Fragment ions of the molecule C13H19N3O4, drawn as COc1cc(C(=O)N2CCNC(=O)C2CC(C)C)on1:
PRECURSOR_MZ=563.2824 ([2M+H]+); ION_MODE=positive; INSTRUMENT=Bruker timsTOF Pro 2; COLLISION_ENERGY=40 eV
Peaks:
strong (>30%): 169.0616 [C7H9N2O3+] 254.1498 [C12H20N3O3+] 282.1456 [C13H20N3O4+]
medium (5-30%): 86.0973 [C5H12N+]
weak (<5%): 170.0590
